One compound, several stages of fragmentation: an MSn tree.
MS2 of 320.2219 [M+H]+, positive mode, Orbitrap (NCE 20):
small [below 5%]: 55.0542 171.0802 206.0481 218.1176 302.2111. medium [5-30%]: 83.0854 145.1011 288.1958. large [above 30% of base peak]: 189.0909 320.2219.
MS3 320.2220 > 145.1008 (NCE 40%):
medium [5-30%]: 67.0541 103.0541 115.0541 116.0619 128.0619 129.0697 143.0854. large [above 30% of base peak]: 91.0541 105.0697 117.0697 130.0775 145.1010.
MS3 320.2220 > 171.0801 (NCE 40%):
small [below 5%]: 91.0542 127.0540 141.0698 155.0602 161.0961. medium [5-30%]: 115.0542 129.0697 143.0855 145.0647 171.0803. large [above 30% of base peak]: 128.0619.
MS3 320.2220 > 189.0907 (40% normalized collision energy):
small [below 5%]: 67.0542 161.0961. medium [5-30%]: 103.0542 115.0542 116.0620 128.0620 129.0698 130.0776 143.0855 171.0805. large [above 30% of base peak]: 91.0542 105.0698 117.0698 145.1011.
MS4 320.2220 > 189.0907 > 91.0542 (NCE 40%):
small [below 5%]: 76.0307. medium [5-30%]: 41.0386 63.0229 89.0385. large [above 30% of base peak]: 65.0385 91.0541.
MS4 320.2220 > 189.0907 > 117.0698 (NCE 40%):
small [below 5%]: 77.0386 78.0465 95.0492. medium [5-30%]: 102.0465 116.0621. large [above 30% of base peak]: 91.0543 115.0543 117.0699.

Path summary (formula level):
C19H30NO3+ -(C8H17NO3)-> C11H13+
C19H30NO3+ -(C7H19NO2)-> C12H11O+
C19H30NO3+ -(C7H17NO)-> C12H13O2+ -(C5H6O2)-> C7H7+
C19H30NO3+ -(C7H17NO)-> C12H13O2+ -(C3H4O2)-> C9H9+
{"formula": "C19H29NO3", "smiles": "c1cc2c(cc1C(=O)O)C(CNC(COC)CC(C)C)CCC2"}
